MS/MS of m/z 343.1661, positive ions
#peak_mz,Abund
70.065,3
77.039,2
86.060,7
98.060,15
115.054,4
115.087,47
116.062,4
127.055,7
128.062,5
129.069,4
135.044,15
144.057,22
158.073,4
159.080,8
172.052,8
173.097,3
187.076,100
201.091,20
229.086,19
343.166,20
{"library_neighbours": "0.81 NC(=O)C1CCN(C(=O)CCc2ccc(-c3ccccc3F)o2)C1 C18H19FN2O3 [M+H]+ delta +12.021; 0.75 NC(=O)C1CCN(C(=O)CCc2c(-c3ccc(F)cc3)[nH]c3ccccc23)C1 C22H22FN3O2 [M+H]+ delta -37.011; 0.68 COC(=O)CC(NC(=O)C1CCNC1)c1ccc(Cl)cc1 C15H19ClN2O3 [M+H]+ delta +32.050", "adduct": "[M+H]+", "formula": "C19H22N2O4", "name": "1-{3-[5-(4-methoxyphenyl)furan-2-yl]propanoyl}pyrrolidine-3-carboxamide", "smiles": "COc1ccc(-c2ccc(CCC(=O)N3CCC(C(N)=O)C3)o2)cc1", "instrument": "Bruker timsTOF Pro 2", "collision_energy": "20/40/60 eV combined", "ccs": "187.0"}
